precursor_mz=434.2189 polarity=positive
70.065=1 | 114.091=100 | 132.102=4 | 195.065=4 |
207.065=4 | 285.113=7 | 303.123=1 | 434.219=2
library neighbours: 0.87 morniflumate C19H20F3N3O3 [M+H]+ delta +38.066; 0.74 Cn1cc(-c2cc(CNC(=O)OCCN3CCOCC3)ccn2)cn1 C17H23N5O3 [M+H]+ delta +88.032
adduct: [M+H]+
formula: C23H31NO7
fragments: 285.113 C17H17O4+, 207.065 C11H11O4+, 195.065 C10H11O4+, 132.102 C6H14NO2+, 114.091 C6H12NO+
class: Organoheterocyclic compounds > Isocoumarans > Isobenzofuranones
smiles: COc1c(C)c2c(c(O)c1CC=C(C)CCC(=O)OCCN1CCOCC1)C(=O)OC2
name: mycophenolate mofetil
instrument: Orbitrap ID-X
collision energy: NCE 30
